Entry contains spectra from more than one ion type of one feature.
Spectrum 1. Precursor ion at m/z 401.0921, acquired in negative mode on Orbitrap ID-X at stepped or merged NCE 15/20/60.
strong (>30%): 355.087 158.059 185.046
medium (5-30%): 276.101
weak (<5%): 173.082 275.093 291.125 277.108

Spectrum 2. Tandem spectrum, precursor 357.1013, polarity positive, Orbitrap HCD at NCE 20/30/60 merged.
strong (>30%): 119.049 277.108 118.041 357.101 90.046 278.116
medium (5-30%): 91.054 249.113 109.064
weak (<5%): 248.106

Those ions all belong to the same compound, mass 356.0939 from 401.0921 as [M+HCOO]-, 356.0940 from 357.1013 as [M+H]+.
1. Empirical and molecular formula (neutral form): C17H16N4O3S
2. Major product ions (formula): from the [M+H]+ precursor, 278.116 C16H14N4O+; 277.108 C16H13N4O+; 119.049 C8H7O+; 91.054 C7H7+; 90.046 C7H6+
3. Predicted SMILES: CS(=O)(=O)Cc1ccc(C(=O)Nc2cccc(-c3ncn[nH]3)c2)cc1
